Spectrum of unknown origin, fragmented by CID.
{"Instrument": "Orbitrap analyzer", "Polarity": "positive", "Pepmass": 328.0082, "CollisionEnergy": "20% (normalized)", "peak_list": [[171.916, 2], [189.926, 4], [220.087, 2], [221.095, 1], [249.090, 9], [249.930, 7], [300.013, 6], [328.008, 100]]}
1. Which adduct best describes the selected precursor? [M+H]+
2. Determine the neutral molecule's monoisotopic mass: 327.0007
3. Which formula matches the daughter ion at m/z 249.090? C15H11N3O+
4. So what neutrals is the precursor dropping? CO (carbon monoxide) to 300.013; Br (a bromine radical) to 249.090
5. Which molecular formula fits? C15H10BrN3O
6. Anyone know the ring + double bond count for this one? 12
7. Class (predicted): Indoles
8. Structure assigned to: 1-Azakenpaullone
9. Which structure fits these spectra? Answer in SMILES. O=C1Cc2c([nH]c3ccc(Br)cc23)-c2ncccc2N1
